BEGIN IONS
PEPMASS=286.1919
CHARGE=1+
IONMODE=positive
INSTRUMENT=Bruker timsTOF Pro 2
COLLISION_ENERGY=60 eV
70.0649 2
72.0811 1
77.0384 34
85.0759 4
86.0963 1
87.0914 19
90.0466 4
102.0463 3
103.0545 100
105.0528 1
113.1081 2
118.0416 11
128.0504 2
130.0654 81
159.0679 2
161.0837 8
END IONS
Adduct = [M+H]+
Formula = C17H23N3O
Groups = amide; tertiary amine; nitrile; benzene ring; piperazine
Smiles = CC(C)N1CCN(C(=O)C(CC#N)c2ccccc2)CC1
